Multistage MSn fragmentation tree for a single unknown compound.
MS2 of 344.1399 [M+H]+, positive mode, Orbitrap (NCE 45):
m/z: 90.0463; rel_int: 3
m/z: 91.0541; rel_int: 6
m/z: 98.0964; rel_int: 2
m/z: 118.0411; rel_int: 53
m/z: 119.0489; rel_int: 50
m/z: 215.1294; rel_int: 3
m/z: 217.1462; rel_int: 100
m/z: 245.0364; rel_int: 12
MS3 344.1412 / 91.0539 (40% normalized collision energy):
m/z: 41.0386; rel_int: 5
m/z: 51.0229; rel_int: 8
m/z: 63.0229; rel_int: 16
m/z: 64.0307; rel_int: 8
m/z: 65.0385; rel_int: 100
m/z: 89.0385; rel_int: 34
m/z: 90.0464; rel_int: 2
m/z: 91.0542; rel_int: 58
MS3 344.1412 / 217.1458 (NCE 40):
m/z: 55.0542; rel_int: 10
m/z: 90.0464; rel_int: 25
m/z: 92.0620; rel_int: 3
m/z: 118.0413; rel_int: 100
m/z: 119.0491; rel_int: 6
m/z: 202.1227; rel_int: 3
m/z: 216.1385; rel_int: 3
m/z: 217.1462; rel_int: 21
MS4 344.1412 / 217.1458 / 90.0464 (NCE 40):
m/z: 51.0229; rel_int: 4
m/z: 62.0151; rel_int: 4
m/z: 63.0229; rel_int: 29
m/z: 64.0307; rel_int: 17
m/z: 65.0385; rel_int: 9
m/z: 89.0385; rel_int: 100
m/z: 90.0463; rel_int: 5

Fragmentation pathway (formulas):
C20H23ClNO2+, minus C13H16ClNO2 gives C7H7+
C20H23ClNO2+, minus C6H4ClO gives C14H19NO+, minus C7H13NO gives C7H6+
1. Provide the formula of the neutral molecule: C20H22ClNO2
2. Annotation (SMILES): C1(C)CCCCN1C(=O)c1cccc(COc2ccccc2Cl)c1
3. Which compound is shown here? 2-chlorophenyl 3-[(2-methyl-1-piperidinyl)carbonyl]benzyl ether
